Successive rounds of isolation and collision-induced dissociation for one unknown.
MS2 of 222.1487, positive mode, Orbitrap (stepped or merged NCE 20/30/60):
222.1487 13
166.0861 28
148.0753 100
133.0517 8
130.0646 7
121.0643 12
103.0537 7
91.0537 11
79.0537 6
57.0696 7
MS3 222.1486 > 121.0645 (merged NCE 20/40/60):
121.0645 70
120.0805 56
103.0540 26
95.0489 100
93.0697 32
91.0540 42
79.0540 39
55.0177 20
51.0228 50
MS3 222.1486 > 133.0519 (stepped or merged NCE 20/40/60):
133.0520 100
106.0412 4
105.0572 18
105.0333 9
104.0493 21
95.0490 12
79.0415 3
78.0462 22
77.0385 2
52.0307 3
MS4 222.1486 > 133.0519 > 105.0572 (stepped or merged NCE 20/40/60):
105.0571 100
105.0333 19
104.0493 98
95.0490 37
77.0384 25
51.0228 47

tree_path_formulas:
C13H20NO2+ -(C5H11NO)-> C8H9O+
C13H20NO2+ -(C5H13O)-> C8H7NO+ -(CO)-> C7H7N+
adduct: [M+H-H2O]+
formula: C13H21NO3
class: Benzenoids > Benzene and substituted derivatives > Benzyl alcohols
smiles: CC(C)(C)NCC(O)c1ccc(O)c(CO)c1
name: Salbutamol
